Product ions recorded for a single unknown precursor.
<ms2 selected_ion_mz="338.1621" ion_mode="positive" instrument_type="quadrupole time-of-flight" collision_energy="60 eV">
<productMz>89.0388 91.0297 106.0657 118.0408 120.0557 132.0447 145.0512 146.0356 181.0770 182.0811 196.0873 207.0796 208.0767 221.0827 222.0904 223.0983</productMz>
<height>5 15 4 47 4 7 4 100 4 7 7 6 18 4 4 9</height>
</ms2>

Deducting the [M+H]+ adduct from the precursor gives 338.1621 - 1.0073 = 337.1548 Da.
A 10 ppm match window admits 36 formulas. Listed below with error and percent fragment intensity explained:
C15H20FN5O3 -0.6 ppm, 76%
C16H24N3O3P -2.1 ppm, 73%
C18H19N5O2 +2.8 ppm, 88%
C15H23N5O2S -7.2 ppm, 81%
Selected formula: C18H19N5O2 (error +2.8 ppm, RDBE 12).
Can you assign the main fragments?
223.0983 C13H11N4+, loss of C5H9NO2
146.0356 C7H4N3O+, loss of C11H16N2O
132.0447 C8H6NO+, loss of C10H14N4O
118.0408 C6H4N3+, loss of C12H16N2O2
89.0388 C7H5+, loss of C11H15N5O2
On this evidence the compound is N-{4-methyl-3-[(propan-2-yl)carbamoyl]phenyl}imidazo[1,2-a]pyrimidine-2-carboxamide (C18H19N5O2), SMILES Cc1ccc(NC(=O)c2cn3cccnc3n2)cc1C(=O)NC(C)C.
